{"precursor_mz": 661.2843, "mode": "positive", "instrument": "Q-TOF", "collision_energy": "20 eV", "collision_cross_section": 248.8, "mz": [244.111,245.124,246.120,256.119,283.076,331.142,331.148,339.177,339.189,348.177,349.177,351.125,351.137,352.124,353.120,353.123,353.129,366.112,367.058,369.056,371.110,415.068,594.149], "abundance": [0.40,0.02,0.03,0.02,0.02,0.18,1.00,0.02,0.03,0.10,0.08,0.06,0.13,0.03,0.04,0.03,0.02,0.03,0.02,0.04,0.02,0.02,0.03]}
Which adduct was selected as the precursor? [2M+H]+. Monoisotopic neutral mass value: 330.1380. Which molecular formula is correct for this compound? C18H19FN2O3.
